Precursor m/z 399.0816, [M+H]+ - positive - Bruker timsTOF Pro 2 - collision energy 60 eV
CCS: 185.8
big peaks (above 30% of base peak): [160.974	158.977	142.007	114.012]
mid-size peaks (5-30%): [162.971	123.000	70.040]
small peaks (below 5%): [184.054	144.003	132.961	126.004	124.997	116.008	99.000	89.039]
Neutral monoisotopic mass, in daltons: 398.0735
Seeing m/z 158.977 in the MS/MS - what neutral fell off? C10H16N4OS
Write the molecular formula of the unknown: C17H20Cl2N4OS
Elucidated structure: n1cn(C(C)C)c(SCC(=O)N(Cc2ccc(Cl)c(Cl)c2)C2CC2)n1
